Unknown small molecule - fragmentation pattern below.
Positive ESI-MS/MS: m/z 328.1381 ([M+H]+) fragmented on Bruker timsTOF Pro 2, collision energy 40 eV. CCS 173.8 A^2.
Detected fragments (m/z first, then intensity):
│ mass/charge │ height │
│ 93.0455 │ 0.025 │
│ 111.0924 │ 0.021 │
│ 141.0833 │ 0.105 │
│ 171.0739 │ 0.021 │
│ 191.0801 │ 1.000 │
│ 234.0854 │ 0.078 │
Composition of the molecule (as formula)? C14H16F3N5O
What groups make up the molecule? amide; pyrazole; trifluoromethyl
Annotated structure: Cc1nccnc1C(=O)NC(c1c(C)nn(C)c1C)C(F)(F)F
